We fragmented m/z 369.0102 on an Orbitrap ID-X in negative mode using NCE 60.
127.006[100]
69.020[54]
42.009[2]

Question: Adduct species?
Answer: [M+Cl]-
Question: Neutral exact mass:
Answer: 334.0404
Question: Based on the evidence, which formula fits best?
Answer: C13H11ClN6OS
Question: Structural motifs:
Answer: amide, pyridine, thiophene, aryl chloride
Question: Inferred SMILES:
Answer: O=C(CC(c1ccsc1)n1cnnn1)Nc1ccc(Cl)cn1
